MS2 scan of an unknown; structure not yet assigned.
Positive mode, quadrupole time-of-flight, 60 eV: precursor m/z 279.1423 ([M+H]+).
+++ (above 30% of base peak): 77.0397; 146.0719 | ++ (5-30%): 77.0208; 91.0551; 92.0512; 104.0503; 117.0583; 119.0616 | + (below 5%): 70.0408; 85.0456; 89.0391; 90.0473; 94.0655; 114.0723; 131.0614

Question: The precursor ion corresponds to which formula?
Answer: C14H17F2N4+
Question: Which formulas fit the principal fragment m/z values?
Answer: 146.0719 C8H8N3+, 92.0512 C6H6N+, 77.0397 C6H5+, 77.0208 C3H3F2+
Question: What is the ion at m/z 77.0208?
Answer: C3H3F2+
Question: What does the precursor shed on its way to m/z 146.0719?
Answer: C6H9F2N
Question: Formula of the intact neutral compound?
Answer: C14H16F2N4
Question: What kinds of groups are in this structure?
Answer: secondary amine, benzene ring
Question: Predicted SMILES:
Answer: CC(NCc1nncn1-c1ccccc1)C1CC1(F)F
